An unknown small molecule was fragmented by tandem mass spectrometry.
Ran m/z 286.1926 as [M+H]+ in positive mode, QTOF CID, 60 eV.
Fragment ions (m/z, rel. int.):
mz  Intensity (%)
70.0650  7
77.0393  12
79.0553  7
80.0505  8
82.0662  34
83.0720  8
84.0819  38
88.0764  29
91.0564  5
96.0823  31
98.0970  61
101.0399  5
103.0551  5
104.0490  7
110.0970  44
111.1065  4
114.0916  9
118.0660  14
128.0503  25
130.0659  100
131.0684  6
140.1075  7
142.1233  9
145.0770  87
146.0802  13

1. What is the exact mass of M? 285.1841
2. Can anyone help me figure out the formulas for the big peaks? 145.0770 C9H9N2+, 130.0659 C9H8N+, 98.0970 C6H12N+
3. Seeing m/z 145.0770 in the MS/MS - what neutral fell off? C8H15NO
4. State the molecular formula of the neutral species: C17H23N3O
5. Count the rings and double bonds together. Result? 8
6. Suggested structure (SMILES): COCCN1CCC(Nc2ccnc3ccccc23)CC1
